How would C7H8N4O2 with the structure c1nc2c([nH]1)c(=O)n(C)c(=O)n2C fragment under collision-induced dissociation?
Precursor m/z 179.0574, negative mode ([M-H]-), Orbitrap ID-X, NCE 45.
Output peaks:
- Small peaks (≤ 5 %): 136.038 / 107.012 / 140.046 / 67.030 / 121.028
- Mid-size peaks (5–30 %): 94.040 / 179.057 / 135.007 / 135.031 / 79.017 / 65.998
- Big peaks (> 30 %): 164.033 / 122.035
